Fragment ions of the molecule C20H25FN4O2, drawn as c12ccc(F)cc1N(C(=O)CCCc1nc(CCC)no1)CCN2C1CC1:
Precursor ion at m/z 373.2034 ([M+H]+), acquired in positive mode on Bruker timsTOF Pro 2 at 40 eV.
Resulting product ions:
<masses>85.077 86.061 111.056 139.051 181.098 191.099 192.106 193.114</masses>
<heights>48.6 20.4 38.2 100.0 18.5 30.1 16.2 54.9</heights>
<annotation>"C4H9N2+" "C4H8NO+" "" "C6H7N2O2+" "C9H13N2O2+" "C11H12FN2+" "C11H13FN2+" "C11H14FN2+"</annotation>
Ion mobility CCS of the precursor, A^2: 192.7
